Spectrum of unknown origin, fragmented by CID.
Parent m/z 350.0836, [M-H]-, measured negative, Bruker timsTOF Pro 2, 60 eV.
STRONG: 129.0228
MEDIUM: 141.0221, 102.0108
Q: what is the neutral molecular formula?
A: C17H19Cl2N3O
Q: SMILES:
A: Cc1nn(CC(=O)NC2CC(c3ccc(Cl)cc3)C2)c(C)c1Cl
